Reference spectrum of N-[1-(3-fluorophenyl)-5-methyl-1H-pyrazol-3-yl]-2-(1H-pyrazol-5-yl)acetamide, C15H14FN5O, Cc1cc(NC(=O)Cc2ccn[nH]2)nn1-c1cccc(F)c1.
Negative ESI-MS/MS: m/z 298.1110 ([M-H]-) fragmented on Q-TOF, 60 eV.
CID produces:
79.0309 = 26; 81.0458 = 100; 107.0276 = 7; 110.0410 = 6; 122.0356 = 16
